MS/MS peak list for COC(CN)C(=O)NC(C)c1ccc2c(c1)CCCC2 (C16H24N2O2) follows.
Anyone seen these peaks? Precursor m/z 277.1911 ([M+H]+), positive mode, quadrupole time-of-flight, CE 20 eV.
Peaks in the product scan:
DOMINANT (over 30%): 159.1172 [C12H15+] | INTERMEDIATE (5 to 30%): 119.0820 [C4H11N2O2+] | MINOR (up to 5%): 102.0555 [C4H8NO2+]
